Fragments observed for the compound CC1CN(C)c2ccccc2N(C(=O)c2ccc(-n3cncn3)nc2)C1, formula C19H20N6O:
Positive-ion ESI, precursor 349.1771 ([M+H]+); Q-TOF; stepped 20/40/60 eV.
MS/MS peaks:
# major
133.077,146.036,173.047,176.132,349.178
# moderate
119.025,175.124
